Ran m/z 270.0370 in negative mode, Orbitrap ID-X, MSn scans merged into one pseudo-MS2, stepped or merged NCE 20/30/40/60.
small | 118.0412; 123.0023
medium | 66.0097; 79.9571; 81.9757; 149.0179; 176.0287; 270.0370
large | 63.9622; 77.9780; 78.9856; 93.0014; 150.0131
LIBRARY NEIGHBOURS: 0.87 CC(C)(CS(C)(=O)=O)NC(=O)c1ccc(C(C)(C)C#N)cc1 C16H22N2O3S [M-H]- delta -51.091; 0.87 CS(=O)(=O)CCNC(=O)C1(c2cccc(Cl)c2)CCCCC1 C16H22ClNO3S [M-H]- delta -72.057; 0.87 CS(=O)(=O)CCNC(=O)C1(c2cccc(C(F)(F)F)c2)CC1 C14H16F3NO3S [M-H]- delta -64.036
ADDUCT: [M-H]-
CANDIDATE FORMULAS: C15H7F2NO2 (-0.8 ppm), C9H15ClFNO3S (-0.9 ppm), C7H9ClF3N5O (-1.8 ppm), C10H13N3O2S2 (-2.4 ppm), C11H14NO3PS (+4.0 ppm); 20 CHNOPSFCl formulas within 5 ppm
FORMULA: C10H13N3O2S2
PRECURSOR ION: C10H12N3O2S2-
FRAGMENTS: 93.0014 C2H5O2S-, 78.9856 CH3O2S-, 77.9780 CH2O2S-
RDBE: 6
SMILES: CC(CS(C)(=O)=O)Nc1ncnc2ccsc12
